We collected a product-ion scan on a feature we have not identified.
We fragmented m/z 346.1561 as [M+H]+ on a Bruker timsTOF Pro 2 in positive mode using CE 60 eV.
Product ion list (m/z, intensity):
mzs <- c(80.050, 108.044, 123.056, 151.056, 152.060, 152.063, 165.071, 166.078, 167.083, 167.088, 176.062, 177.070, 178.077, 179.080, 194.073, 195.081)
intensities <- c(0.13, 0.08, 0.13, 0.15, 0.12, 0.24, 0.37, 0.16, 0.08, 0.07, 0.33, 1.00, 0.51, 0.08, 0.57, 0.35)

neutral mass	345.1477
precursor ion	C21H20N3O2+
formula	C21H19N3O2
rdbe	14
groups	amide; benzene ring; pyrimidine
smiles	O=C(c1ccccc1Cc1ccccc1)N1CCc2nc[nH]c(=O)c2C1
